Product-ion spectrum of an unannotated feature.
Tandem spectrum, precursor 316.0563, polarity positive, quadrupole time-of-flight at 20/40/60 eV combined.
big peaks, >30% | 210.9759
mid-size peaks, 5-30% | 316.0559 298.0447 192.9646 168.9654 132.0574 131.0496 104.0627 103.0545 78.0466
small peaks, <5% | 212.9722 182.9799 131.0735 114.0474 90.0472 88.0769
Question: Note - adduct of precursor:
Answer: [M+H]+
Question: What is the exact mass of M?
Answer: 315.0470
Question: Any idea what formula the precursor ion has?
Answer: C13H19BrNO3+
Question: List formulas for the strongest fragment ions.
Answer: 298.0447 C13H17BrNO2+; 210.9759 C9H8BrO+; 192.9646 C9H6Br+; 168.9654 C7H6Br+; 132.0574 C9H8O+; 131.0496 C9H7O+; 104.0627 C8H8+; 103.0545 C8H7+
Question: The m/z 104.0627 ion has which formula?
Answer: C8H8+
Question: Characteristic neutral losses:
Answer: H2O (water) to 298.0447
Question: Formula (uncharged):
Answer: C13H18BrNO3
Question: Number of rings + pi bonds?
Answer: 5
Question: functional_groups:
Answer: amide; alcohol; benzene ring; aryl bromide
Question: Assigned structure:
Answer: CCc1ccc(Br)cc1C(=O)NC(C)(CO)CO
